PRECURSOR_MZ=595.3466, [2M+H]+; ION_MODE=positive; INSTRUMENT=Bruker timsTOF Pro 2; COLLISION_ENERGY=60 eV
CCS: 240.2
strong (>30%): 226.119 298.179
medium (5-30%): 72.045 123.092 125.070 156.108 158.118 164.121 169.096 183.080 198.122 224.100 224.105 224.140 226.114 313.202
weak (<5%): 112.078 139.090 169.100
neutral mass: 297.1689
formula: C14H23N3O4
fragments: 226.119 C10H16N3O3+, 198.122 C9H16N3O2+, 169.096 C8H13N2O2+
name: (2R)-2-hydroxy-3-methyl-1-(3-{[5-(propan-2-yl)-1,3,4-oxadiazol-2-yl]methoxy}azetidin-1-yl)butan-1-one
smiles: CC(C)c1nnc(COC2CN(C(=O)C(O)C(C)C)C2)o1
